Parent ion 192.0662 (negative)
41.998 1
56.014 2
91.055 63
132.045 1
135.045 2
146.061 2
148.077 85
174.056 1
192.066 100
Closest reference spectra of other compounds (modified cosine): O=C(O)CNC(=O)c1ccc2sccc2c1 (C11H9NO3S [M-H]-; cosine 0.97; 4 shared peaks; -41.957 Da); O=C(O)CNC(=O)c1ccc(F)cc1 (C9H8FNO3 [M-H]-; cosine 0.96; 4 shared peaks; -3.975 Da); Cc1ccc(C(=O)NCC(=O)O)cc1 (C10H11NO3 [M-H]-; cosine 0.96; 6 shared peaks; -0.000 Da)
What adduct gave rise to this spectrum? [M-H]-
Determine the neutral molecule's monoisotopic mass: 193.0739
State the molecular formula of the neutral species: C10H11NO3
Exercise: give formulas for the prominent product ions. 148.077 C9H10NO-, 91.055 C7H7-
What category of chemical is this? Benzoic acids and derivatives
Give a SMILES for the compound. Cc1ccccc1C(=O)NCC(=O)O
Give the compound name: 2-Methylhippuric acid
MS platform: Orbitrap ID-X
CE: NCE 20/30/60 merged
